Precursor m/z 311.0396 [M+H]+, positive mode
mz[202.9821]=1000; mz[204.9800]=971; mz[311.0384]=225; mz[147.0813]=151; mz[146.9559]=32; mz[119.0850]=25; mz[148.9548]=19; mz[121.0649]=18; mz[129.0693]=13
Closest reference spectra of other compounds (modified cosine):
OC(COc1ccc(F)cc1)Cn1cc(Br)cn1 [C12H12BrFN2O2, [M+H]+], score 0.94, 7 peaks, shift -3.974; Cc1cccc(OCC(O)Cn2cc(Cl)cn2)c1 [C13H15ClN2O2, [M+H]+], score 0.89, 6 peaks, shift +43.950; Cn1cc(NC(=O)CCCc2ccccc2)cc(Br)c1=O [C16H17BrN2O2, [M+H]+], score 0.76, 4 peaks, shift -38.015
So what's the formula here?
C13H15BrN2O2
Precursor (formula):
C13H16BrN2O2+
Which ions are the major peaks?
202.9821 C6H8BrN2O+, 147.0813 C10H11O+, 146.9559 C3H4BrN2+
Tentative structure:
Cc1ccc(OCC(O)Cn2cc(Br)cn2)cc1
Instrument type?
Bruker timsTOF Pro 2
Which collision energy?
20 eV
CCS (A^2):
163.8
